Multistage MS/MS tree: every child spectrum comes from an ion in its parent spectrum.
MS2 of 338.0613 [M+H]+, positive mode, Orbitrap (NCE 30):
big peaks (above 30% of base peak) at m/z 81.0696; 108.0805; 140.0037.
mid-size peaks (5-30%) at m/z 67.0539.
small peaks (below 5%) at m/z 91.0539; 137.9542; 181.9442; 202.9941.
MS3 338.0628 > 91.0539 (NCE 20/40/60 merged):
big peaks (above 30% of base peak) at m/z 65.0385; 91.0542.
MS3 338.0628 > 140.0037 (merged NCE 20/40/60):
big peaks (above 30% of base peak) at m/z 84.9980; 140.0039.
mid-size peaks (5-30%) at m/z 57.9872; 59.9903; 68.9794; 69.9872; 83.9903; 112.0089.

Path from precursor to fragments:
C14H16N3O3S2+ -(C7H9N3O3S2)-> C7H7+
Q: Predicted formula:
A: C14H15N3O3S2
Q: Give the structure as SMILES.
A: CS(=O)(=O)c1sccc1-c1noc(C2(C#N)CCCCC2)n1
